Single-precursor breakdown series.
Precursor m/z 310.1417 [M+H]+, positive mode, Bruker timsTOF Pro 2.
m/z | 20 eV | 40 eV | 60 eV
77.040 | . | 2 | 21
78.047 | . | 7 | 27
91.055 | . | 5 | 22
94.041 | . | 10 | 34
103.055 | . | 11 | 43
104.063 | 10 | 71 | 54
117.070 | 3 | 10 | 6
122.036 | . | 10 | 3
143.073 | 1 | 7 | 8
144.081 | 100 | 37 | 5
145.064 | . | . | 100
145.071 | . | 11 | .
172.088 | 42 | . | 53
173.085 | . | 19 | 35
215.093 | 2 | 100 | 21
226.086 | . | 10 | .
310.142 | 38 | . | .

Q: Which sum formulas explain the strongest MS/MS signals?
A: 215.093 C11H11N4O+; 172.088 C10H10N3+; 122.036 C5H4N3O+; 104.063 C8H8+; 103.055 C8H7+; 94.041 C4H4N3+; 91.055 C7H7+; 78.047 C6H6+
Q: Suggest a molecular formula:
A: C15H15N7O
Q: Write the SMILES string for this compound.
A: CC(NC(=O)c1nccnc1N)c1ccc(-n2ccnn2)cc1
